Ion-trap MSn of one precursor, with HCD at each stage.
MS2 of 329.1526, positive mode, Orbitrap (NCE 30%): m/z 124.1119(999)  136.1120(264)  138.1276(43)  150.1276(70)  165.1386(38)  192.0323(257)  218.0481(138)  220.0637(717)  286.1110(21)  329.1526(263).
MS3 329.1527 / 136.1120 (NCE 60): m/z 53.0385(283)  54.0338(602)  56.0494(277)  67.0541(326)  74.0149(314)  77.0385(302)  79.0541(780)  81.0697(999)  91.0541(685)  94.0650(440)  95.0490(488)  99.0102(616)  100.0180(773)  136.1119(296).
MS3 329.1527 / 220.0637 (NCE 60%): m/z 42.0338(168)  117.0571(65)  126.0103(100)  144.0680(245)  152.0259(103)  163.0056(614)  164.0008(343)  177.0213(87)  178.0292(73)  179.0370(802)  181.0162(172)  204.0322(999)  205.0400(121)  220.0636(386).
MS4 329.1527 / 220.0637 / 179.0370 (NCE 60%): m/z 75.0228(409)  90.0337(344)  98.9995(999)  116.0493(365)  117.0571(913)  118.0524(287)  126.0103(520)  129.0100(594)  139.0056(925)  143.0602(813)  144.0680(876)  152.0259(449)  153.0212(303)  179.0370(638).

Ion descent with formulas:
C18H22ClN4+, minus C9H8ClN3 gives C9H14N+
C18H22ClN4+, minus C7H11N gives C11H11ClN3+, minus C2H3N gives C9H8ClN2+
1. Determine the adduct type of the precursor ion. [M+H]+
2. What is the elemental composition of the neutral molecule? C18H21ClN4
3. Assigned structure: Clc1ccc2nc(N3CC(N4CC5CCCC5C4)C3)cnc2c1
